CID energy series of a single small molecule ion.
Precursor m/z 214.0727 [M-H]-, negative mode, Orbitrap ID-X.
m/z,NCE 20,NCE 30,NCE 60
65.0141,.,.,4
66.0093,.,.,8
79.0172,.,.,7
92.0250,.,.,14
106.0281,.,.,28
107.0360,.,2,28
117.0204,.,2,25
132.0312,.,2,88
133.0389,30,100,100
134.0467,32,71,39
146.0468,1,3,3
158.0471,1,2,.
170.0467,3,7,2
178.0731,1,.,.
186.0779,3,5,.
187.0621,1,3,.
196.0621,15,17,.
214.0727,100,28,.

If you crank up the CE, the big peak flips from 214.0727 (C10H8N5O-) to 133.0389 (C5H3N5-).
Question: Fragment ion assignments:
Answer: 196.0621 C10H6N5-; 134.0467 C5H4N5-; 133.0389 C5H3N5-; 132.0312 C5H2N5-; 117.0204 C5HN4-
Question: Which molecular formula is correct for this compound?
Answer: C10H9N5O
Question: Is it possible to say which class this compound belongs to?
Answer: Imidazopyrimidines / Purines and purine derivatives
Question: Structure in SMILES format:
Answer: c1coc(CNc2ncnc3nc[nH]c23)c1
Question: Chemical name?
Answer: kinetin
Question: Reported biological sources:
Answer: Oryza sativa, Cocos nucifera
